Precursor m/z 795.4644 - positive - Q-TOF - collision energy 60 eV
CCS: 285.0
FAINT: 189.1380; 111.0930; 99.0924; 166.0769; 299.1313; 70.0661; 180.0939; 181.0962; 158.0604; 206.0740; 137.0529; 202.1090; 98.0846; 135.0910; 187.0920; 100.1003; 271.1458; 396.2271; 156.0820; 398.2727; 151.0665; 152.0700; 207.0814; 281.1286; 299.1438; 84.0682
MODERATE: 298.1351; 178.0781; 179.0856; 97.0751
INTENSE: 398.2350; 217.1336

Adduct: [2M+H]+
Neutral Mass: 397.2278
Formula: C22H28FN5O
Smiles: CN1CCN(Cc2ccc(C(=O)N3CCN(c4ccc(F)cn4)CC3)cc2)CC1
